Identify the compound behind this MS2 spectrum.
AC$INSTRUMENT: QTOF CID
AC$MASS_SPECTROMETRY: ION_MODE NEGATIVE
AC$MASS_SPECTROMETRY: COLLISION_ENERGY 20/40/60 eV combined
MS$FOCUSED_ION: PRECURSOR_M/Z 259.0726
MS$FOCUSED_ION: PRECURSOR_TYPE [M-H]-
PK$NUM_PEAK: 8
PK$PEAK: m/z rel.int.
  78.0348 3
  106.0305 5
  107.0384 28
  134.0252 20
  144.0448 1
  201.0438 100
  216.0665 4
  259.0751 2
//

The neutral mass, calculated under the [M-H]- assumption, is 259.0726 + 1.0073 = 260.0799 Da.
27 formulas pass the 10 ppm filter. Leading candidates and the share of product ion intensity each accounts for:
C13H12N2O4 +0.7 ppm, 100%
C10H13FN2O5 -3.7 ppm, 99%
C7H13N6O3P +4.6 ppm, 100%
Tied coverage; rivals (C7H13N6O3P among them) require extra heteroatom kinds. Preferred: C13H12N2O4, +0.7 ppm, RDBE 9.
Here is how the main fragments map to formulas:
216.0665 C12H10NO3-, loss of isocyanic acid (CHNO)
201.0438 C11H7NO3-, loss of C2H4NO
134.0252 C7H4NO2-, loss of C6H7NO2
107.0384 C6H5NO-, loss of C7H6NO3
106.0305 C6H4NO-, loss of C7H7NO3
78.0348 C5H4N-, loss of C8H7NO4
Structure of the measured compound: N-[4-(carbamoylmethoxy)phenyl]furan-3-carboxamide, C13H12N2O4, NC(=O)COc1ccc(NC(=O)c2ccoc2)cc1.
